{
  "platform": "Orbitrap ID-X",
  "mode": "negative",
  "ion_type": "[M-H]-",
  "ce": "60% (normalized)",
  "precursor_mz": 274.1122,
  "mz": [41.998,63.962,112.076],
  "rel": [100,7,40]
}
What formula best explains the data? C12H21NO4S. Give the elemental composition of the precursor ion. C12H20NO4S-. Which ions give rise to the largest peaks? 112.076 C6H10NO-; 63.962 O2S-; 41.998 CNO-. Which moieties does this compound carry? amide, sulfonamide. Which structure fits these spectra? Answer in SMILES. O=C(NS(=O)(=O)CC1CCCCO1)C1CCCC1.
